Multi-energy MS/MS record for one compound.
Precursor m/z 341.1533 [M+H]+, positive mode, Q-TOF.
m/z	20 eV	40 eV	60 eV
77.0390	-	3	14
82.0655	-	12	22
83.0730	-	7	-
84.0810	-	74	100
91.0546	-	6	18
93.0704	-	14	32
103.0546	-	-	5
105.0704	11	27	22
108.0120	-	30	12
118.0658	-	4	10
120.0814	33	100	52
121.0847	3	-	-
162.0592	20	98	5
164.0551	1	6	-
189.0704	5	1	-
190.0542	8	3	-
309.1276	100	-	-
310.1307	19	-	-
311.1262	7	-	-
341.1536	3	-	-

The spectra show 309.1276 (C15H21N2O3S+) as the strongest signal at low energy, with 84.0810 (C5H10N+) taking its place at high energy.
Question: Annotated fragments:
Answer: 309.1276 C15H21N2O3S+; 162.0592 C6H12NO2S+; 120.0814 C8H10N+; 118.0658 C8H8N+; 108.0120 C2H6NO2S+; 105.0704 C8H9+; 93.0704 C7H9+; 91.0546 C7H7+
Question: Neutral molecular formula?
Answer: C16H24N2O4S
Question: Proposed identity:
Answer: 1-methanesulfonyl-N-{[2-(methoxymethyl)phenyl]methyl}piperidine-4-carboxamide
Question: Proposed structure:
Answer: COCc1ccccc1CNC(=O)C1CCN(S(C)(=O)=O)CC1
